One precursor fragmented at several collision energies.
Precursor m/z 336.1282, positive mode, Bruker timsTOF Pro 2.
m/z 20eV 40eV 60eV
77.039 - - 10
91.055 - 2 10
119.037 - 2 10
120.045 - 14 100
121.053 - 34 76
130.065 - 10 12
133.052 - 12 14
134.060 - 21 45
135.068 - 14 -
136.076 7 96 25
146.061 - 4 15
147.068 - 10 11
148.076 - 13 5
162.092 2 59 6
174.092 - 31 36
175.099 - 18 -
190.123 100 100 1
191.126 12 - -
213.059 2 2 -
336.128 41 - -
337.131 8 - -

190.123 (C12H16NO+) is most intense at low collision energy but is overtaken by 120.045 (C7H6NO+) at high collision energy.
- Fragmented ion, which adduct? [M+H]+
- Key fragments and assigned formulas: 190.123 C12H16NO+; 174.092 C11H12NO+; 162.092 C10H12NO+; 148.076 C9H10NO+; 146.061 C9H8NO+; 136.076 C8H10NO+; 134.060 C8H8NO+; 130.065 C9H8N+
- Identify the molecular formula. C17H19ClFN3O
- 2D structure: COc1ccccc1N1CCC(Nc2ncc(Cl)cc2F)CC1
- Name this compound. 5-chloro-3-fluoro-N-[1-(2-methoxyphenyl)piperidin-4-yl]pyridin-2-amine
